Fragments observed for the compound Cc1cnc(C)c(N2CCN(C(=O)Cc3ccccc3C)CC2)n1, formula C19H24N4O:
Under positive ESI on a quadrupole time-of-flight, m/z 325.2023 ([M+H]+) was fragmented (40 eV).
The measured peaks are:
strong, over 30% | 150.1034 [C8H12N3+],105.0709 [C8H9+],193.1458 [C10H17N4+]
medium, 5 to 30% | 109.0771 [C6H9N2+],202.1235 [C13H16NO+],123.0927,107.0614 [C6H7N2+],124.0888 [C6H10N3+]
weak, up to 5% | 325.2032 [C19H25N4O+],148.0878 [C8H10N3+],136.0878 [C7H10N3+],191.1300 [C10H15N4+],137.0953,103.0553 [C8H7+],97.0773 [C5H9N2+]
Ion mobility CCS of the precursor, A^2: 171.0
